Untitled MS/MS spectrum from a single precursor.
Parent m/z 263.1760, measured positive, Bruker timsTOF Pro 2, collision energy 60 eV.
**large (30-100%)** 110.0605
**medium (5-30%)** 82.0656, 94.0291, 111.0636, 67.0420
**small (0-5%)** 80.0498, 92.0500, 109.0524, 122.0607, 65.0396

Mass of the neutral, [M+H]+ basis: 263.1760 - 1.0073 = 262.1687 Da
10 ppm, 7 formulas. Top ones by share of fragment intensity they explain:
C8H22N8S -0.3 ppm, 85%
C15H22N2O2 +2.3 ppm, 94%
C8H19FN8O +8.2 ppm, 85%
Record: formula C15H22N2O2; mass accuracy +2.3 ppm; RDBE 6; chosen by fragment support.
Given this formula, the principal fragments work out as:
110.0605 C6H8NO+, loss of C9H15NO
94.0291 C5H4NO+, loss of C10H19NO
92.0500 C6H6N+, loss of C9H17NO2
82.0656 C5H8N+, loss of C10H15NO2
80.0498 C5H6N+, loss of C10H17NO2
67.0420 C4H5N+, loss of C11H18NO2
Structural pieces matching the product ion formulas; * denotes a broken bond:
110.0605 *Oc1ccc(C)nc1
94.0291 *Oc1ccc(*)nc1
92.0500 *c1ccc(C)nc1
80.0498 *c1ccc(*)nc1
It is N-cycloheptyl-2-[(6-methylpyridin-3-yl)oxy]acetamide, C15H22N2O2; SMILES string Cc1ccc(OCC(=O)NC2CCCCCC2)cn1.
